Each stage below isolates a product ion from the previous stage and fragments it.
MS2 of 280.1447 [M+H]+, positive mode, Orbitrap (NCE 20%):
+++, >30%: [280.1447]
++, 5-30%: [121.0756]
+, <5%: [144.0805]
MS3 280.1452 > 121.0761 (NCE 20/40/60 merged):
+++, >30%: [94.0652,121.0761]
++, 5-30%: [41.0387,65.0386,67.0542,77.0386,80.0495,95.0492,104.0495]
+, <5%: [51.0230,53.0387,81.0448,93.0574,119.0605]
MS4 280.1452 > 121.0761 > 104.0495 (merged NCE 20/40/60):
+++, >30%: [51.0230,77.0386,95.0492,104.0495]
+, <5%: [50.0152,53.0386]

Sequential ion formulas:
C17H18N3O+ -(C10H9NO)-> C7H9N2+ -(H3N)-> C7H6N+
What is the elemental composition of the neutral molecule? C17H17N3O. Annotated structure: C1(C(=O)c2cn(C)c3ccccc23)CCc2nc[nH]c2C1. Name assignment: Ramosetron.
